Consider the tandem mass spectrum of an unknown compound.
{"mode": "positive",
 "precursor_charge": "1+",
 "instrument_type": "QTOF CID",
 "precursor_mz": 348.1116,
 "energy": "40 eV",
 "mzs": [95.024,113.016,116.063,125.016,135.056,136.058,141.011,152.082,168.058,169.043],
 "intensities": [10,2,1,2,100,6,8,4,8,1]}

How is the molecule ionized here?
[M+H]+
Anyone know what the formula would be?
C17H18ClN3O3
Suggested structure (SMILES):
CCC(NC(=O)c1cnn(C2CC2)c1)(C(=O)O)c1ccc(Cl)cc1
